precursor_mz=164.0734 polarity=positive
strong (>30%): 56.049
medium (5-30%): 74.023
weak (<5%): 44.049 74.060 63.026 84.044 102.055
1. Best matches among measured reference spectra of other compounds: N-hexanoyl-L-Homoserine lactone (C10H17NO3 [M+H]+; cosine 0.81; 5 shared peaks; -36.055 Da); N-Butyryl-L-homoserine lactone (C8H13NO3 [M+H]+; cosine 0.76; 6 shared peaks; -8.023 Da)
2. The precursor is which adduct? [M]+
3. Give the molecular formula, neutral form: C6H14NO2S+
4. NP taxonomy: Amino acids and Peptides > Small peptides
5. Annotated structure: C[S+](C)CCC(N)C(=O)O
6. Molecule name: S-Methyl-L-methionine
7. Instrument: Orbitrap ID-X
8. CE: NCE 60%
